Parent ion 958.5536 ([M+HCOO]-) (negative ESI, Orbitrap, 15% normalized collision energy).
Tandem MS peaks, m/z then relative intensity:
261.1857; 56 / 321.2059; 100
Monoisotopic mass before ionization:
913.5551
Precursor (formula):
C52H80NO15-
Determine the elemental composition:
C51H79NO13
In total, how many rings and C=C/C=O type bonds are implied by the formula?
13
Compound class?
Phenylpropanoids and polyketides > Macrolide lactams
Predicted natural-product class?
Polyketides > Macrolides > Ascomycins and Rapamycins
Anyone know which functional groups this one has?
lactone; lactam; ketone; alcohol; methoxy; piperidine
Candidate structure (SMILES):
COC1CC2CCC(C)C(O)(O2)C(=O)C(=O)N2CCCCC2C(=O)OC(C(C)CC2CCC(O)C(OC)C2)CC(=O)C(C)C=C(C)C(O)C(OC)C(=O)C(C)CC(C)C=CC=CC=C1C
Best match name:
Rapamycin
What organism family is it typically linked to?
Streptomycetaceae
